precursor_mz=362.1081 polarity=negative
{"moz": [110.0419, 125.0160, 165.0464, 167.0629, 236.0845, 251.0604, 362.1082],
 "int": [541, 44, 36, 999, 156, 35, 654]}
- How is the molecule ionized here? [M-H]-
- Suggest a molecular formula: C18H19ClFN3O2
- Detected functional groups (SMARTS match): amide; tertiary amine; benzene ring; aryl fluoride; aryl chloride
- SMILES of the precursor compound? CN(CC(=O)NCC(=O)Nc1ccc(F)cc1)Cc1ccccc1Cl
- State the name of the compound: 2-{[(2-chlorophenyl)methyl](methyl)amino}-N-{[(4-fluorophenyl)carbamoyl]methyl}acetamide
- Instrument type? Bruker timsTOF Pro 2
- CE: 20/40/60 eV combined
- CCS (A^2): 186.2
